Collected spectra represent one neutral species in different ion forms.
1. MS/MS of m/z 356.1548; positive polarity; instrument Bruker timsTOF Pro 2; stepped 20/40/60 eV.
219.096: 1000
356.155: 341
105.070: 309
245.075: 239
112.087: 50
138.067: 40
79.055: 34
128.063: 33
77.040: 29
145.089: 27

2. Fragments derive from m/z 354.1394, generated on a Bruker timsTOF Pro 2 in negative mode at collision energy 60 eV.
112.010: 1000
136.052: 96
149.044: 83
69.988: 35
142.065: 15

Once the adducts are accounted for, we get 355.1475 from 356.1548 as [M+H]+, 355.1467 from 354.1394 as [M-H]-.
Elemental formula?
C18H21N5OS
Exercise: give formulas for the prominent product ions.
from the [M-H]- precursor, 136.052 C6H6N3O-, 112.010 C4H4N2S-
Translate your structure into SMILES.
Cc1ccc(Cc2sc(NC(=O)Nc3c(C)n[nH]c3C)nc2C)cc1
